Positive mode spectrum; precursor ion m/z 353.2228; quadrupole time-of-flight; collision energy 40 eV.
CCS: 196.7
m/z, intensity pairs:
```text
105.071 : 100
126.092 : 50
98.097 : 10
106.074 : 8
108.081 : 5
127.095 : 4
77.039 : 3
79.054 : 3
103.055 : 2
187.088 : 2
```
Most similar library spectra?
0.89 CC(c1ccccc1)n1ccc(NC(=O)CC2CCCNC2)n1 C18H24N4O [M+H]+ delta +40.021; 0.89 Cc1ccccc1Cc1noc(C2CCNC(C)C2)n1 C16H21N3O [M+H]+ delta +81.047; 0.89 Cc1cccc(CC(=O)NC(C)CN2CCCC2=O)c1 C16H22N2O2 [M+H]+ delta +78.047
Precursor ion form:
[M+H]+
Which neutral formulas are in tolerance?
C15H28N8S (-0.7 ppm), C22H28N2O2 (+1.3 ppm), C17H29ClN6 (+3.7 ppm), C12H29FN8OS (-3.9 ppm), C15H33FN4S2 (+7.0 ppm); 31 CHNOPSFCl formulas within 10 ppm
Which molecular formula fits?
C22H28N2O2
Fragment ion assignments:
126.092 C7H12NO+; 108.081 C7H10N+; 105.071 C8H9+; 98.097 C6H12N+
What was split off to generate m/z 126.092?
C15H17NO
Class-specific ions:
77.039 = phenyl
Functional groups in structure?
amide; tertiary amine; benzene ring; piperidine
Structure, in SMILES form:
Cc1cccc(COc2ccc(CNC(=O)C3CCN(C)CC3)cc2)c1
